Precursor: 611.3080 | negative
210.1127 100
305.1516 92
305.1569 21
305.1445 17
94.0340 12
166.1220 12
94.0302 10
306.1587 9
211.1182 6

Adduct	[2M-H]-
Formula	C16H22N2O4
Fragments	305.1516 C16H21N2O4-; 210.1127 C11H16NO3-; 166.1220 C10H16NO-; 94.0302 C5H4NO-
Groups	carboxylic acid; amide; pyridine; piperidine
Smiles	O=C(O)CCC1CCCCN1C(=O)CCn1ccccc1=O
Instrument	Bruker timsTOF Pro 2
Collision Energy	stepped 20/40/60 eV
Ccs	240.5
